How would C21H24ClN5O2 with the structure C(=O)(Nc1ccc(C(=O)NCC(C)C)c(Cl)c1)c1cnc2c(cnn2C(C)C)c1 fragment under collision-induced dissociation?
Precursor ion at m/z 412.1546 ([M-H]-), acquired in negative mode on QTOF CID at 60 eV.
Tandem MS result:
160.0877 999
118.0415 315
151.9906 244
159.0195 180
116.0139 138
312.0774 136
368.0941 118
117.0360 77
118.0374 74
234.0561 71
276.0992 61
276.1046 56
207.0521 48
107.0639 39
107.0618 35
130.0405 34
277.1060 33
64.0072 33
206.9968 26
318.0972 23
Ion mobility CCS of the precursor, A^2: 215.1
